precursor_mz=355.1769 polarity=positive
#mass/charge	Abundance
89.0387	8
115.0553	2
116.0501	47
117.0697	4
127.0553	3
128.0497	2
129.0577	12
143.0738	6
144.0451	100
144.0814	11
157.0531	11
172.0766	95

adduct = [M+H]+
formula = C19H22N4O3
smiles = CCn1cc(C(=O)N2CC(C)OC(c3nnc(C)o3)C2)c2ccccc21
name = 1-ethyl-3-[(2R,6R)-2-methyl-6-(5-methyl-1,3,4-oxadiazol-2-yl)morpholine-4-carbonyl]-1H-indole
instrument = Bruker timsTOF Pro 2
collision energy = 60 eV
ccs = 183.1
